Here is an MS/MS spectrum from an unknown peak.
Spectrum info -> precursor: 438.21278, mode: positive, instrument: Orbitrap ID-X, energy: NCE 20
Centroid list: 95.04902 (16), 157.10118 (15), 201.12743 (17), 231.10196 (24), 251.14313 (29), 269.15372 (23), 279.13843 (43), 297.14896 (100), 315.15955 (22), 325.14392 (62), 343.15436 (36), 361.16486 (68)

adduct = [M+NH4]+
neutral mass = 420.1784
precursor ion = C22H32NO8+
fragments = 361.16486 C20H25O6+, 343.15436 C20H23O5+, 325.14392 C20H21O4+, 297.14896 C19H21O3+, 279.13843 C19H19O2+
formula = C22H28O8
rdbe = 9
class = Organoheterocyclic compounds > Lactones > Gamma butyrolactones
np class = Terpenoids / Diterpenoids / Colensane and Clerodane diterpenoids
groups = ester, lactone, alcohol, furan, epoxide
smiles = CC(=O)OCC12C(O)CC(C)C3(CC(c4ccoc4)OC3=O)C1CC(O)CC21CO1
name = Teumarin
reported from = Teucrium massiliense, Teucrium marum
